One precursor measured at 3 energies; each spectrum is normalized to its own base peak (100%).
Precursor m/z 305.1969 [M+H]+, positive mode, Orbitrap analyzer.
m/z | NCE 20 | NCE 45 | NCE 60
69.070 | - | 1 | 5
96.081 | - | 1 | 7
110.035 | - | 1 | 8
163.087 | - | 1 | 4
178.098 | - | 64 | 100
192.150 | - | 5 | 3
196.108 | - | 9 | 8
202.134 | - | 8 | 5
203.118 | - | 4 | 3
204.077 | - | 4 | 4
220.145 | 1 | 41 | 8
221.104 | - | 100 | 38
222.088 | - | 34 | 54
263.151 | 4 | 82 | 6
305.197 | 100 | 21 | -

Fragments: 263.151 C13H19N4O2+; 221.104 C10H13N4O2+
Formula: C16H24N4O2
Smiles: CCCn1c(=O)c2[nH]c(C3CCCC3)nc2n(CCC)c1=O
